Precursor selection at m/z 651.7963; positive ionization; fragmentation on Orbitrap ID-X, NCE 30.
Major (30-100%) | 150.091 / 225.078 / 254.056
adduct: [M+H]+
formula: C15H12I3NO4
rdbe: 9
groups: carboxylic acid, phenol, primary amine, benzene ring
smiles: NC(Cc1cc(I)c(Oc2ccc(O)c(I)c2)c(I)c1)C(=O)O
name: liothyronine
reported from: Homo sapiens
